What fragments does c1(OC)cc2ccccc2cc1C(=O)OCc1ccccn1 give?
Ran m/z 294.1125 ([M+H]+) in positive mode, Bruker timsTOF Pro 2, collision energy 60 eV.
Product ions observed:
77.0389,7% C6H5+ / 101.0389,3% / 114.0467,20% C9H6+ / 126.0465,5% C10H6+ / 127.0547,100% C10H7+ / 129.0679,5% / 142.0418,35% C10H6O+ / 155.0493,4% C11H7O+ / 170.0367,4% C11H6O2+ / 185.0604,3% C12H9O2+
CCS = 167.3
